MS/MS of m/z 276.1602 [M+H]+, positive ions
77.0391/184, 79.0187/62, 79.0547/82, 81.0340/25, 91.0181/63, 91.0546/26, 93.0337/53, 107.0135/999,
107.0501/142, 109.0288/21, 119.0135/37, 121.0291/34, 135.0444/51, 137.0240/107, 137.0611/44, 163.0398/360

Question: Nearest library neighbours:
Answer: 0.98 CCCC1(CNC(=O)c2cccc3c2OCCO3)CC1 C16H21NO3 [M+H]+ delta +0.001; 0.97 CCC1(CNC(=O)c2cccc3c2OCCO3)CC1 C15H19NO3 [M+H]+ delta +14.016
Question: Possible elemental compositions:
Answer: C9H21N7OS (+0.3 ppm), C16H21NO3 (+2.8 ppm), C10H22N5O2P (+6.6 ppm), C11H21F4NO2 (+7.6 ppm); 10 CHNOPSFCl formulas within 10 ppm
Question: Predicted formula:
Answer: C16H21NO3
Question: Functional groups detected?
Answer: amide; benzene ring
Question: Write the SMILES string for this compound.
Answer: CC(C)C1(CNC(=O)c2cccc3c2OCCO3)CC1
Question: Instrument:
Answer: Bruker timsTOF Pro 2
Question: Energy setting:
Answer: 60 eV
